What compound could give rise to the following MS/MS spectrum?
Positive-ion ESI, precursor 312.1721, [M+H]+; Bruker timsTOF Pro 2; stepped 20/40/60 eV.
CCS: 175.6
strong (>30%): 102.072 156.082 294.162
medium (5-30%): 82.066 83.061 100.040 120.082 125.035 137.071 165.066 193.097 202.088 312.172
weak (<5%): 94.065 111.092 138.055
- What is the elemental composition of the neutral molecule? C15H22FN3O3
- Please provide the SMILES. C(O)C1CC(F)CN1C(=O)CCc1nc(C2CCCC2)no1
- Compound: 3-(3-cyclopentyl-1,2,4-oxadiazol-5-yl)-1-[(2S,4S)-4-fluoro-2-(hydroxymethyl)pyrrolidin-1-yl]propan-1-one
